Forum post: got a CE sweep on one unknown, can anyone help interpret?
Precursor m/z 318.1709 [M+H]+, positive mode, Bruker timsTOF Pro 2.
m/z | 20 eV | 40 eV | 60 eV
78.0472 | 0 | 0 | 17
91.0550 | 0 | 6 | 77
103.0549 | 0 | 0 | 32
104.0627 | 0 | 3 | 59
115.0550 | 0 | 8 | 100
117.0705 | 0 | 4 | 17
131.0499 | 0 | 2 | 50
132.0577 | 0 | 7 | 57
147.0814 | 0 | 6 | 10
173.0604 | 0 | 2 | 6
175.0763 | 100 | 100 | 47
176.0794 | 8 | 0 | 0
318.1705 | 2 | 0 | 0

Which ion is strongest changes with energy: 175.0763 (C11H11O2+) at the low end, 115.0550 (C9H7+) at the high end.
Question: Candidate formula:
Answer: C18H23NO4
Question: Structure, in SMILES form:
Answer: CCOC(=O)C1CCCN1C(=O)c1ccc(OC)c(C2CC2)c1
Question: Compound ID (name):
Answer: ethyl (2R)-1-(3-cyclopropyl-4-methoxybenzoyl)pyrrolidine-2-carboxylate
